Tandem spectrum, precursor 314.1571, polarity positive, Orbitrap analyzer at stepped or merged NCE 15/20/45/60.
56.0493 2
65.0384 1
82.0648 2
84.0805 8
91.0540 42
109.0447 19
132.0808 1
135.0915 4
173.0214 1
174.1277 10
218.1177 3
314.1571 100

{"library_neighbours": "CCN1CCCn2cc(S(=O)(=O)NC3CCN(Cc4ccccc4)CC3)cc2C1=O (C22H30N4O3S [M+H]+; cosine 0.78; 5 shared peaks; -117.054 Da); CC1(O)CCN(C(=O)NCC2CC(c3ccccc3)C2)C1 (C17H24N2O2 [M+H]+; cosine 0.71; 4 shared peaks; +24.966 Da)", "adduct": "[M+H]+", "formula": "C19H23NOS", "diagnostic_ions": "91.0540 = benzyl/tropylium, 84.0805 = tetrahydropyridinium (piperidine type)", "smiles": "CSc1ccc(OC2CCN(Cc3ccccc3)CC2)cc1"}
